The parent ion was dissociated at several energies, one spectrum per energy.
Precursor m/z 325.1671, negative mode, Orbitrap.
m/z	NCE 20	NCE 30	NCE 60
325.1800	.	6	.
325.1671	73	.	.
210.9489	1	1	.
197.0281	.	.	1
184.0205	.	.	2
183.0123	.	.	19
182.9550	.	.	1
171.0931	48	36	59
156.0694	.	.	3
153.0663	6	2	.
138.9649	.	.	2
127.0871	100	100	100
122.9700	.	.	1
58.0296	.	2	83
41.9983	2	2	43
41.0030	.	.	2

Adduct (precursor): [M-H]-. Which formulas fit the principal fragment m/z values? 171.0931 C11H11N2-, 127.0871 C6H11N2O-, 58.0296 C2H4NO-, 41.9983 CNO-. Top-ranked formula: C18H22N4O2. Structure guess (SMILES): CCc1cc(NC(=O)N2CCCC(C(N)=O)C2)c2ccccc2n1.
